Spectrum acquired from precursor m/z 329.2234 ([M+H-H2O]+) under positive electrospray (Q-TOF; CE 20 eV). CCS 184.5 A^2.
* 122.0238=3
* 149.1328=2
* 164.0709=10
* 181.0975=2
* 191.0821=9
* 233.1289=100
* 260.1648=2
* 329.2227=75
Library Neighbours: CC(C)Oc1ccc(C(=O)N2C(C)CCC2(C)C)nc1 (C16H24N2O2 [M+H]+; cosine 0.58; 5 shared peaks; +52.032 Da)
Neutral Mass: 346.2256
Formula: C20H30N2O3
Fragments: 233.1289 C13H17N2O2+; 191.0821 C10H11N2O2+; 164.0709 C9H10NO2+
Smiles: CC(C)Oc1ccc(C(=O)N2CCCC2C2CCCCC2(C)O)nc1
